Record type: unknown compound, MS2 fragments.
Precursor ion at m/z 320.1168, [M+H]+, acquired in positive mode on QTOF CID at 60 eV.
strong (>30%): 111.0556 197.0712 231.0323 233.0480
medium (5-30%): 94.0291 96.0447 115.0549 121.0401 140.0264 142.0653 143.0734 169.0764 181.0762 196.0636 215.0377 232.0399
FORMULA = C16H18ClN3O2
NAME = 2-amino-2-(3-chlorophenyl)-N-(5-propoxypyridin-3-yl)acetamide
SMILES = c1ncc(OCCC)cc1NC(=O)C(N)c1cccc(Cl)c1
